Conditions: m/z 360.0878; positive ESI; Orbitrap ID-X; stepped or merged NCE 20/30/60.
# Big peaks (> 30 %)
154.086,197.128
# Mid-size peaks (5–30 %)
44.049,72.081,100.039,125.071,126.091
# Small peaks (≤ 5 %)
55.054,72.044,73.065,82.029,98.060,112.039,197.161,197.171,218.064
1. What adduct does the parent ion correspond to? [M+H]+
2. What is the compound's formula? C15H19Cl2N3O3
3. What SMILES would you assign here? CN1CC(C(=O)NC(C)(C)COc2ncc(Cl)cc2Cl)CC1=O
